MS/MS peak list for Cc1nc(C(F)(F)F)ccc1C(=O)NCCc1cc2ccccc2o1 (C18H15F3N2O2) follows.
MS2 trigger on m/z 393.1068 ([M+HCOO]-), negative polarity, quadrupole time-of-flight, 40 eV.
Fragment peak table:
Dominant:
131.049 [C9H7O-],160.037 [C7H5F3N-]
Intermediate:
185.035
Minor:
130.040,185.033 [C8H4F3N2-],204.046,204.053,347.107
Ion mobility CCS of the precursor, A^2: 191.8
